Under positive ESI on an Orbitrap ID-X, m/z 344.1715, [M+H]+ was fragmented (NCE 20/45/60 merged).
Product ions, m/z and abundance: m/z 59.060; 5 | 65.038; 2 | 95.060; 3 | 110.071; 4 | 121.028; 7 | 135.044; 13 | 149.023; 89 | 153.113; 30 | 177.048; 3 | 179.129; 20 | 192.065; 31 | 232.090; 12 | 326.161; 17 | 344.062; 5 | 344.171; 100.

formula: C17H21N5O3
smiles: CCNc1cc(NCCNC(=O)c2ccc3c(c2)OCO3)nc(C)n1
